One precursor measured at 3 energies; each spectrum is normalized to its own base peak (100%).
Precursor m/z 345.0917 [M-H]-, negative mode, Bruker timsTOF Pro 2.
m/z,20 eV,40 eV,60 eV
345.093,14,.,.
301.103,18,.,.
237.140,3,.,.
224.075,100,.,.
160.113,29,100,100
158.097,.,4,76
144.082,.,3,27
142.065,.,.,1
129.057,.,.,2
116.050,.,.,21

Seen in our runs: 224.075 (C11H14NO2S-) tops the low-energy scan, 160.113 (C11H14N-) tops the high-energy scan.
Question: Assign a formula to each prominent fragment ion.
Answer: 301.103 C16H17N2O2S-; 224.075 C11H14NO2S-; 160.113 C11H14N-; 158.097 C11H12N-; 144.082 C10H10N-; 116.050 C8H6N-
Question: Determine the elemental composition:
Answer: C17H18N2O4S
Question: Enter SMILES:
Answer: CC(C)C1CN(S(=O)(=O)c2cc(C(=O)O)ccn2)c2ccccc21
Question: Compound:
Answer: 2-{[3-(propan-2-yl)-2,3-dihydro-1H-indol-1-yl]sulfonyl}pyridine-4-carboxylic acid
